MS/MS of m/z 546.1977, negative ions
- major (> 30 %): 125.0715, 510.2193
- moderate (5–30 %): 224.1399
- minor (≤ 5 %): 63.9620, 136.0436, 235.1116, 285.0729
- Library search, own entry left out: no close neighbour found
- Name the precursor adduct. [M+Cl]-
- State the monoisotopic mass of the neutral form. 511.2287
- Candidate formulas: C23H37N5O4S2 (-0.8 ppm), C21H41Cl2F2NO6 (+0.8 ppm), C25H35ClF5NO2 (+1.3 ppm), C19H36F2N7O3PS (-4.5 ppm); 137 CHNOPSFCl formulas within 5 ppm
- What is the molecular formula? C23H37N5O4S2
- Assigned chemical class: Benzenoids / Benzene and substituted derivatives
- Deduced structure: C(=O)(NC1=NN(C(=O)C(C)(C)C)C(CNS(=O)(=O)CCNCC)(c2ccccc2)S1)C(C)(C)C
- Putative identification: Litronesib
- Which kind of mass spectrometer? Orbitrap ID-X
- Which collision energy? NCE 15/20/60 merged
